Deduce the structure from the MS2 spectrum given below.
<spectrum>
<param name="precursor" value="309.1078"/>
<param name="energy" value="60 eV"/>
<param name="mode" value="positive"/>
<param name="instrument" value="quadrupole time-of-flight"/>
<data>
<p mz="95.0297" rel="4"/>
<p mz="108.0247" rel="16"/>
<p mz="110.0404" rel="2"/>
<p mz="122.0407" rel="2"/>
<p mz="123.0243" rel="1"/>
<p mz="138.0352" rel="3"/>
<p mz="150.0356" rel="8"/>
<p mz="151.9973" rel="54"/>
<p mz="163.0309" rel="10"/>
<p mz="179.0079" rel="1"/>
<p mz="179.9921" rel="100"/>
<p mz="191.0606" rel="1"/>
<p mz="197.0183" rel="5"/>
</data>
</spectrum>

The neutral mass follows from [M+H]+ as 309.1078 - 1.0073 = 308.1005 Da.
Taking C15H17FN2O2S from the 57 candidates at 10 ppm (+3.4 ppm error, RDBE 8).
What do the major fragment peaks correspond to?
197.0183 C8H6FN2OS+, loss of C7H12O
179.9921 C8H3FNOS+, loss of C7H15NO
163.0309 C8H4FN2O+, loss of C7H14OS
Rough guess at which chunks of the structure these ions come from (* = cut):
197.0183 *Sc1nc2ccc(F)cc2c(=O)n1*
163.0309 *c1nc2ccc(F)cc2c(=O)n1*
Structure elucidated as CCn1c(SCC2CCOC2)nc2ccc(F)cc2c1=O; its formula is C15H17FN2O2S.
